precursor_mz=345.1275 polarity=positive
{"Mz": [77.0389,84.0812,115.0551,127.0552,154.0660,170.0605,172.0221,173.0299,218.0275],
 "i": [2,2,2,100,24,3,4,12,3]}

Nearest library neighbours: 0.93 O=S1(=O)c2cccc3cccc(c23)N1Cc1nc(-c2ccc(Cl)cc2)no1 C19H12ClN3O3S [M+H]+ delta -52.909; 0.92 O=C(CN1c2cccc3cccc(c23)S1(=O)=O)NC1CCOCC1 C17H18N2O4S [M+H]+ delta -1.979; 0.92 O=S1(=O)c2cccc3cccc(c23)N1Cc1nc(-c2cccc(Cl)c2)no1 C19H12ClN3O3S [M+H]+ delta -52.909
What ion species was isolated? [M+H]+
Which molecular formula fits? C18H20N2O3S
What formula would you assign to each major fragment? 173.0299 C10H7NS+, 154.0660 C11H8N+, 127.0552 C10H7+
Class-specific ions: 84.0812 = tetrahydropyridinium (piperidine type), 77.0389 = phenyl
Deduced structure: CC1CCCN(C(=O)CN2c3cccc4cccc(c34)S2(=O)=O)C1
Which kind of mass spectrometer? Bruker timsTOF Pro 2
Energy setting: 60 eV
Collision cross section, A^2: 177.9
